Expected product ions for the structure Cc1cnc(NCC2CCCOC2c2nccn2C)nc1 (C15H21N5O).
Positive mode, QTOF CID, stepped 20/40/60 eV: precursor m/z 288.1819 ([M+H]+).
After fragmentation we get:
> 93.0451		6
> 95.0608		5
> 107.0607		9
> 121.0764		9
> 122.0743		35
> 149.1077		7
> 167.1186		100
> 288.1824		29
